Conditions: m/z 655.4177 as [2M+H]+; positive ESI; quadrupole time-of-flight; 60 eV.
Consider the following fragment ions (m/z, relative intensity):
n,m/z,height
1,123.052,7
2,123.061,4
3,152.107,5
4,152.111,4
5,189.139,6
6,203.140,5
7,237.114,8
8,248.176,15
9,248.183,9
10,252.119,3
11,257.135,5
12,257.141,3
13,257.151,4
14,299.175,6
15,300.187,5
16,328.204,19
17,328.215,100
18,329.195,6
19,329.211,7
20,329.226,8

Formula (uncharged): C18H25N5O. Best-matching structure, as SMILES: CCN1CCN(c2cccc(NC(=O)c3cnn(C)c3C)c2)CC1. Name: N-[3-(4-ethylpiperazin-1-yl)phenyl]-1,5-dimethyl-1H-pyrazole-4-carboxamide.
